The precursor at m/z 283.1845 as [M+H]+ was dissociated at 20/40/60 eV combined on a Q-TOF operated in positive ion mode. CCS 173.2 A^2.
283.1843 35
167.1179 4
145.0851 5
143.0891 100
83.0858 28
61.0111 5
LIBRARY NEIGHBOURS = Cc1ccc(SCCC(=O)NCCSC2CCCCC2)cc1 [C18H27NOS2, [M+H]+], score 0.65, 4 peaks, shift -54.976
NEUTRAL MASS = 282.1766
CANDIDATE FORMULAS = C15H26N2OS (+2.3 ppm), C20H23F (-4.1 ppm), C12H24F2N2O3 (+6.1 ppm), C17H24F2O (-8.1 ppm); 13 CHNOPSFCl formulas within 10 ppm
FORMULA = C15H26N2OS
PRECURSOR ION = C15H27N2OS+
SMILES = O=C1CC2(CCN(CCSC3CCCCC3)C2)CN1
NAME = 7-[2-(cyclohexylsulfanyl)ethyl]-2,7-diazaspiro[4.4]nonan-3-one
